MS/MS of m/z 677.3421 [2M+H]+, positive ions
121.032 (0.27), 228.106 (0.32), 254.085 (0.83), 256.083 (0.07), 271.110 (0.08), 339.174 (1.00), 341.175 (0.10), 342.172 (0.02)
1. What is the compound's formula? C17H26N2O3S
2. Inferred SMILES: c1cc(C(=O)NC2CCCC2)cc(C)c1NCCCS(C)(=O)=O
3. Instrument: Bruker timsTOF Pro 2
4. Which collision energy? 60 eV
5. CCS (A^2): 254.8
